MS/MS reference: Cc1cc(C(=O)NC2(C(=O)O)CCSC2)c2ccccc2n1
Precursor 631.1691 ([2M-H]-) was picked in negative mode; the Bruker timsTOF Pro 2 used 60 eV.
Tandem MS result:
m/z  интенсивность  отнесение
142.066  201  C10H8N-
184.078  24
225.103  1000  C14H13N2O-
CCS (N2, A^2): 240.5
